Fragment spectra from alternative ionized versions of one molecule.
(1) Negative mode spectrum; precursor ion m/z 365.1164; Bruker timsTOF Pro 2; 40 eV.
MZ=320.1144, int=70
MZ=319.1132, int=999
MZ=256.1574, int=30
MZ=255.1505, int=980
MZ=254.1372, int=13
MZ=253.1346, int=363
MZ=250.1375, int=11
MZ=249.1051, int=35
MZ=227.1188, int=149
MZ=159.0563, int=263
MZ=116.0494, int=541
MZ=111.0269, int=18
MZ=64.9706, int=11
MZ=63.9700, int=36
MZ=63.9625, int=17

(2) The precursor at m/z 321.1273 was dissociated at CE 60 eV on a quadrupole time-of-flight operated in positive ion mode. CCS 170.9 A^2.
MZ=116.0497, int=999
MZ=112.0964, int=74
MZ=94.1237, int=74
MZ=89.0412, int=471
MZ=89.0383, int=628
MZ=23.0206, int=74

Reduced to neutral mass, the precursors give 320.1182 from 365.1164 as [M+HCOO]-; 320.1200 from 321.1273 as [M+H]+.
{"formula": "C16H20N2O3S", "fragments": "from the [M+HCOO]- precursor, 319.1132 C16H19N2O3S-, 255.1505 C16H19N2O-, 253.1346 C16H17N2O-, 159.0563 C9H7N2O-, 116.0494 C8H6N-", "smiles": "C(=O)(NCCC1CCS(=O)(=O)CC1)c1cc2ccccc2[nH]1", "name": "N-[2-(1,1-dioxo-1lambda6-thian-4-yl)ethyl]-1H-indole-2-carboxamide"}
